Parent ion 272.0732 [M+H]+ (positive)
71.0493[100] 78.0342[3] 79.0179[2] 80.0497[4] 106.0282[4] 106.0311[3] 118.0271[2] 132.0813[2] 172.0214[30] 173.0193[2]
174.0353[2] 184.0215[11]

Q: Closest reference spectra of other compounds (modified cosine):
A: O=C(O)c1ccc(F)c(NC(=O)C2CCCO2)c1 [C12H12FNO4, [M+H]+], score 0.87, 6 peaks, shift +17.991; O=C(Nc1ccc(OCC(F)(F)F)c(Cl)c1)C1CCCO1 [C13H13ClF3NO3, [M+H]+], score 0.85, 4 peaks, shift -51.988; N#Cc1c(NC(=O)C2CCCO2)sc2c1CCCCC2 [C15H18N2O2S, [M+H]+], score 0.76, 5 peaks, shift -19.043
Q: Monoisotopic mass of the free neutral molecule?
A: 271.0656
Q: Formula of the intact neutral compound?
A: C12H11F2NO4
Q: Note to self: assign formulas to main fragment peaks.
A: 184.0215 C8H4F2NO2+, 172.0214 C7H4F2NO2+, 106.0282 C6H4NO+, 80.0497 C5H6N+, 71.0493 C4H7O+
Q: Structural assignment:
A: O=C(Nc1ccc2c(c1)OC(F)(F)O2)C1CCCO1
Q: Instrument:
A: Bruker timsTOF Pro 2
Q: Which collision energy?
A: 40 eV
Q: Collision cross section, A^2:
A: 156.9
